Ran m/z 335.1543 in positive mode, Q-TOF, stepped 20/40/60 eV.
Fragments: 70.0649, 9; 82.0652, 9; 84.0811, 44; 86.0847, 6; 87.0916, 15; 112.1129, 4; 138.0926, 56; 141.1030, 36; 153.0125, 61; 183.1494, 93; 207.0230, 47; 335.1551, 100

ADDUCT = [M+H]+
PRECURSOR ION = C16H23N4O2S+
DIAGNOSTIC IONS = 70.0649 = pyrrolinium (proline/pyrrolidine immonium)
FORMULA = C16H22N4O2S
RDBE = 8
SMILES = C(CC(=O)N1CC(C)C(N(C)C)C1)n1cnc2sccc2c1=O
NAME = 3-{3-[3-(dimethylamino)-4-methylpyrrolidin-1-yl]-3-oxopropyl}-3H,4H-thieno[2,3-d]pyrimidin-4-one
